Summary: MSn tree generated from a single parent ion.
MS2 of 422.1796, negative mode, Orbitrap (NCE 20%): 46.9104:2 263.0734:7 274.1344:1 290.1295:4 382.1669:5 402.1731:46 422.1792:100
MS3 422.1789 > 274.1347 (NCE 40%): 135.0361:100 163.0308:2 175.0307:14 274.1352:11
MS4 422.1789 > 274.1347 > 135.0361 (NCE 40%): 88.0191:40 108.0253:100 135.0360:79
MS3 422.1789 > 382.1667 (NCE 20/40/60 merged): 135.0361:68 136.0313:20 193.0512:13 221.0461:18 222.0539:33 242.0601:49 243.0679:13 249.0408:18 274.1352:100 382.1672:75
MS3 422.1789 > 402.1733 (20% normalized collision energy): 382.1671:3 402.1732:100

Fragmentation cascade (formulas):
C20H23F3N5O2- -(F2H2)-> C20H21FN5O2-
C20H23F3N5O2- -(FH)-> C20H22F2N5O2-
1. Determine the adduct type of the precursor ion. [M-H]-
2. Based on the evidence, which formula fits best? C20H24F3N5O2
3. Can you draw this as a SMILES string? N(C(=O)CN1CCCCC1C)c1ccc(F)c(NC(=O)c2cnn(C)c2C(F)F)c1
